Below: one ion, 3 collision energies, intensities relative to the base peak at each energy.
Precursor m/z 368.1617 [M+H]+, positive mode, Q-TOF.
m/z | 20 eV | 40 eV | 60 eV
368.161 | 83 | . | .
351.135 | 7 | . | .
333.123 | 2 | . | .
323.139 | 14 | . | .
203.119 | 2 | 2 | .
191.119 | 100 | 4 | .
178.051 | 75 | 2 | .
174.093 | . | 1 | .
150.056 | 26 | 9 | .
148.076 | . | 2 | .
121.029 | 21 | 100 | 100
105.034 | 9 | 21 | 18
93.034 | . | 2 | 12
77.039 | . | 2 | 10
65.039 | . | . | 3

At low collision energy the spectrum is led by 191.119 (C11H15N2O+); at high energy, 121.029 (C7H5O2+) takes over.
1. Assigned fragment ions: 323.139 C19H19N2O3+; 191.119 C11H15N2O+; 178.051 C9H8NO3+; 150.056 C8H8NO2+; 121.029 C7H5O2+; 105.034 C7H5O+; 93.034 C6H5O+; 77.039 C6H5+
2. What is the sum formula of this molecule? C20H21N3O4
3. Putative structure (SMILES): NC(=O)COc1ccccc1C(=O)N1CCN(C(=O)c2ccccc2)CC1
